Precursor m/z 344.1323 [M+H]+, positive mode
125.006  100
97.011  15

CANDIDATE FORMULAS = C9H17ClF3N9 (+0.8 ppm), C19H21NO3S (+2.4 ppm), C14H21F4NO2S (+6.2 ppm), C13H21ClF3N3O2 (-7.0 ppm), C16H23Cl2N3O (+9.3 ppm); 61 CHNOPSFCl formulas within 10 ppm
FORMULA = C19H21NO3S
FRAGMENTS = 125.006 C6H5OS+; 97.011 C5H5S+
RDBE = 10
SMILES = COC(=O)C1(c2ccccc2)CCN(C(=O)c2sccc2C)CC1
INSTRUMENT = Bruker timsTOF Pro 2
COLLISION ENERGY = 60 eV
CCS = 180.2
